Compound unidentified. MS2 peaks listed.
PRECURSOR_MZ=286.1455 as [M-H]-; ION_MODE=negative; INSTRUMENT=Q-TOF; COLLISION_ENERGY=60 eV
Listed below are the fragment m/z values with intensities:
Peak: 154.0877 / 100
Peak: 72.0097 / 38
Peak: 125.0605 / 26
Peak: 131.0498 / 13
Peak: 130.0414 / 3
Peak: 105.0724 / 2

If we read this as [M-H]-, the neutral should be 286.1455 + 1.0073 = 287.1528 Da.
A 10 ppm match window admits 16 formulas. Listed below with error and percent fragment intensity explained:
C14H22FNO4 -1.8 ppm, 91%
C17H21NO3 +2.2 ppm, 99%
C11H22N5O2P +5.8 ppm, 99%
C10H18FN7O2 +7.6 ppm, 100%
C14H25NO3S -9.5 ppm, 91%
Coverage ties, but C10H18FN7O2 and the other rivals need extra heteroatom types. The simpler C17H21NO3 is right (+2.2 ppm; RDBE 8).
Product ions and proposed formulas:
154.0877 C8H12NO2-, loss of C9H8O
131.0498 C9H7O-, loss of C8H13NO2
125.0605 C7H9O2-, loss of C10H11NO
72.0097 C2H2NO2-, loss of C15H18O
Assigned: 2-[2-(2-methylphenyl)acetyl]-2-azaspiro[3.4]octane-1-carboxylic acid / C17H21NO3 / C1CCCC12CN(C(=O)Cc1ccccc1C)C2C(=O)O
